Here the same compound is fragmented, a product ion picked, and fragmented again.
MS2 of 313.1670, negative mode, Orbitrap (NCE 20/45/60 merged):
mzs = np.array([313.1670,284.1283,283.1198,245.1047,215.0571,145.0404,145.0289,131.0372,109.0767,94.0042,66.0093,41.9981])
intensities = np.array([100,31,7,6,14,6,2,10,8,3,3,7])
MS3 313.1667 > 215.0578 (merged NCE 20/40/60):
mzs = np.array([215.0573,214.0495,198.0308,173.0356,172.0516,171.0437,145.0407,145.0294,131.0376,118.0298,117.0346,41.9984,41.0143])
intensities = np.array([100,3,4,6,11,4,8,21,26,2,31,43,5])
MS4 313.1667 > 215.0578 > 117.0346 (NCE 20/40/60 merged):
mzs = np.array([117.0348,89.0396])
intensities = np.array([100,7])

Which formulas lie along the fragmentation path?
C17H21N4O2- -(C7H14)-> C10H7N4O2- -(C2H2N4O)-> C8H5O-
Identify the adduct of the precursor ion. [M-H]-. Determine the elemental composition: C17H22N4O2. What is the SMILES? N(c1nc(=O)c(Cc2ccc(OCC)cc2)n[nH]1)C1CCCC1.
